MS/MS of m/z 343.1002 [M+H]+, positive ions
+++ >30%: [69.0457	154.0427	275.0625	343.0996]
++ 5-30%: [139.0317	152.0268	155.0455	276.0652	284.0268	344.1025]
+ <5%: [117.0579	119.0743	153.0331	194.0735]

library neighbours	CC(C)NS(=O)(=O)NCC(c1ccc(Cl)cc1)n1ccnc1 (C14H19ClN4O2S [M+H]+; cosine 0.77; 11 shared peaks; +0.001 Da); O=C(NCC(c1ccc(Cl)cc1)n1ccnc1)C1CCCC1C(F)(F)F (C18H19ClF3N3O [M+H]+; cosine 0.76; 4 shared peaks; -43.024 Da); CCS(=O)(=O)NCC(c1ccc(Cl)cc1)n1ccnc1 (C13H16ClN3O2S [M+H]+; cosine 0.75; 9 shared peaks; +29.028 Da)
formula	C14H19ClN4O2S
precursor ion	C14H20ClN4O2S+
smiles	CCCNS(=O)(=O)NCC(c1ccc(Cl)cc1)n1ccnc1
instrument	Bruker timsTOF Pro 2
collision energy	20 eV
ccs	182.3
